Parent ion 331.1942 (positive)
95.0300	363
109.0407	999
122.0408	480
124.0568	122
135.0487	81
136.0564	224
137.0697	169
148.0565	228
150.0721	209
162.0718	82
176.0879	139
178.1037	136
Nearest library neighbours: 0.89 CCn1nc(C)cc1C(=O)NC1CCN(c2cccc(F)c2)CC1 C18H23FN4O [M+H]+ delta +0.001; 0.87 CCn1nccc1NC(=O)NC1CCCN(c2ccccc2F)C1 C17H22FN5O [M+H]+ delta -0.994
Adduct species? [M+H]+
MolecularFormula: C18H23FN4O
Putative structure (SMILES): N(C(=O)c1cc(C)nn1CC)C1CCCN(c2cccc(F)c2)C1
Instrument: Bruker timsTOF Pro 2
Which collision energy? 60 eV
Collision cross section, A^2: 190.3
